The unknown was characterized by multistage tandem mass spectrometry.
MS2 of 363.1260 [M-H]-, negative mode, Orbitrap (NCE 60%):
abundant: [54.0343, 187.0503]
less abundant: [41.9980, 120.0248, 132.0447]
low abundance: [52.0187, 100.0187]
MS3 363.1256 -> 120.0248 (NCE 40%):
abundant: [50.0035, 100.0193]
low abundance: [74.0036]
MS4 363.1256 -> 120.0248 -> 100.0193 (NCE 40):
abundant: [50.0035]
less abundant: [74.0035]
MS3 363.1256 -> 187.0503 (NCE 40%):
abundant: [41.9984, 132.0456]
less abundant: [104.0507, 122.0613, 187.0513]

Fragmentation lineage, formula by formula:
C20H16FN4O2- -(C10H9FN2)-> C10H7N2O2-
{"formula": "C20H17FN4O2", "smiles": "Cn1nc(-c2ccc(F)cc2)cc1C(=O)Nc1ccc2c(c1)C(=O)NCC2"}
